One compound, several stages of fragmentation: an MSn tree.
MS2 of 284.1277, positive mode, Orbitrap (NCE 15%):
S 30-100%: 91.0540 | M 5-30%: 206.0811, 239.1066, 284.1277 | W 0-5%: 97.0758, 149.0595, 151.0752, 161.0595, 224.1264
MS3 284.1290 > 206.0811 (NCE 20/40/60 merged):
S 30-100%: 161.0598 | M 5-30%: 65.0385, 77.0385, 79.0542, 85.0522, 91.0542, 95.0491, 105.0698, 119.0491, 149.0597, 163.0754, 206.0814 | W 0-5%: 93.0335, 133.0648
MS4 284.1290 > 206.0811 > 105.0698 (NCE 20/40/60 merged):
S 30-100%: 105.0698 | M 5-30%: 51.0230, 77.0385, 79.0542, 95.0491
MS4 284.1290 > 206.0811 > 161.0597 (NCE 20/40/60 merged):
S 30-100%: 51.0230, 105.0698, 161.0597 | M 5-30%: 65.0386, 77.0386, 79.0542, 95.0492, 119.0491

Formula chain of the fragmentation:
C17H18NO3+ -(C6H6)-> C11H12NO3+ -(C3H3NO3)-> C8H9+
C17H18NO3+ -(C6H6)-> C11H12NO3+ -(CH3NO)-> C10H9O2+
Question: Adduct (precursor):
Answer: [M+H]+
Question: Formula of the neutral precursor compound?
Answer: C17H17NO3
Question: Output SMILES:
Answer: CC1Oc2ccccc2OC1C(=O)NCc1ccccc1
